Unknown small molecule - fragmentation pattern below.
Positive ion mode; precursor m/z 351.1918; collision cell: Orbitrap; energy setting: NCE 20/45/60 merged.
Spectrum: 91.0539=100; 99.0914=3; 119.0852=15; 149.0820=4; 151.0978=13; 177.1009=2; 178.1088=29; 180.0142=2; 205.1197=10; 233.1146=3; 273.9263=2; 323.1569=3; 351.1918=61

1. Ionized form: [M+H]+
2. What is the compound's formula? C19H22N6O
3. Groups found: amide, benzene ring, pyrazole, pyrimidine
4. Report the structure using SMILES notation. c1cccc(C(CC)C(=O)Nc2cnn(-c3ncc(N(C)C)cn3)c2)c1
